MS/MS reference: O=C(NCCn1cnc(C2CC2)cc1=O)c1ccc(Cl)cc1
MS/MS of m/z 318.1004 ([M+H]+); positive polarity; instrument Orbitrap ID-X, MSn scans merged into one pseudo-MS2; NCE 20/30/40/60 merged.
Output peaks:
65.038	5
75.023	36
111.000	6
129.010	24
137.071	21
138.994	91
139.006	42
182.037	100
